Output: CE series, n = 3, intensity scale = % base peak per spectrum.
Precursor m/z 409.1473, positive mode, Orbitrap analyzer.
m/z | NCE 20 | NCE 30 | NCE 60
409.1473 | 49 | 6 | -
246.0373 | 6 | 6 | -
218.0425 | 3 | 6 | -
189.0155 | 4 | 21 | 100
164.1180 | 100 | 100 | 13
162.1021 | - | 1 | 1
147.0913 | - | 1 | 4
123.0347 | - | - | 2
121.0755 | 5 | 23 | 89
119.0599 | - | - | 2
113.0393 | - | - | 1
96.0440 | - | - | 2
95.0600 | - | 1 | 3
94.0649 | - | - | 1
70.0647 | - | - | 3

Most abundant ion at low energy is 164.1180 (C9H14N3+); at high energy it is 189.0155 (C8H4F3O2+).
1. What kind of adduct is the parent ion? [M+H]+
2. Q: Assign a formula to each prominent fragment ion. 189.0155 C8H4F3O2+; 164.1180 C9H14N3+; 121.0755 C7H9N2+
3. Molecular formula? C19H19F3N4O3
4. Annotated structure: O=C(NCC(=O)N1CCN(c2ccccn2)CC1)c1ccc(OC(F)(F)F)cc1
5. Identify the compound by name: N-{2-OXO-2-[4-(PYRIDIN-2-YL)PIPERAZIN-1-YL]ETHYL}-4-(TRIFLUOROMETHOXY)BENZAMIDE
